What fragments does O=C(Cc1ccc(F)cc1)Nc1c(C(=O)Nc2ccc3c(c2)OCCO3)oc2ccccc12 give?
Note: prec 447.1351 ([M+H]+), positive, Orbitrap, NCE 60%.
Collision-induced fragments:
# STRONG (over 30%)
109.044 160.039
# MEDIUM (5 to 30%)
104.049 132.044 152.070 296.072
# WEAK (up to 5%)
134.060 150.055 172.039 200.034
